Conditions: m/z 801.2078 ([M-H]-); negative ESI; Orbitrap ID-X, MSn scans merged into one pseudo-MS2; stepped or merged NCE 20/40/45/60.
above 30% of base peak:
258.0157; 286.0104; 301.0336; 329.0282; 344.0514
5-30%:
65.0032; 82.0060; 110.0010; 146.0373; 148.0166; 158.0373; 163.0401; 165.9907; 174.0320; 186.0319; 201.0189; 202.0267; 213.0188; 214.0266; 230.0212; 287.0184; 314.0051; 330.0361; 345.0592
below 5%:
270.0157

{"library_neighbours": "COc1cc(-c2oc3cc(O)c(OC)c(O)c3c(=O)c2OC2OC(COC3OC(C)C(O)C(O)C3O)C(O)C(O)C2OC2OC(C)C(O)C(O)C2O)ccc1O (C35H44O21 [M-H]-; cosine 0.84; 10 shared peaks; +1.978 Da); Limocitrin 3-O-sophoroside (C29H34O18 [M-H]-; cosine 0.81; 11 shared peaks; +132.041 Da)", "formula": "C34H42O22", "class": "Flavonoid glycosides", "np_class": "Shikimates and Phenylpropanoids > Flavonoids > Flavonols", "smiles": "COc1cc(-c2oc3cc(O)c(OC)c(O)c3c(=O)c2OC2OC(COC3OC(CO)C(O)C(O)C3O)C(O)C(O)C2OC2OCC(O)(CO)C2O)ccc1O", "name": "3-O-[b-D-Apiofuranosyl-(1-2)-[b-D-glucopyranosyl-("}
